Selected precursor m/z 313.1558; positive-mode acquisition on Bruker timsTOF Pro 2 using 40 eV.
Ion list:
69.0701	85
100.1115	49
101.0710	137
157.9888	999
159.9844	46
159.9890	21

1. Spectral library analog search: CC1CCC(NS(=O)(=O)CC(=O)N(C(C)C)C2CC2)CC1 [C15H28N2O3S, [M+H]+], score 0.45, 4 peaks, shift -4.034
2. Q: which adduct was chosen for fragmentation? [M+Na]+
3. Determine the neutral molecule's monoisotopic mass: 290.1664
4. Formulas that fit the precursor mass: C13H26N2O3S (+0.6 ppm), C13H24ClFN4 (-2.7 ppm), C9H22N8OS (+9.8 ppm); 15 CHNOPSFCl formulas within 10 ppm
5. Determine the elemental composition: C13H26N2O3S
6. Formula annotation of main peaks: 157.9888 C3H5NNaO3S+; 101.0710 C4H9N2O+; 100.1115 C6H14N+; 69.0701 C5H9+
7. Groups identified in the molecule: sulfone; urea
8. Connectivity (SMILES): CC(C1CC1)N(C)C(=O)NCCS(=O)(=O)C(C)(C)C
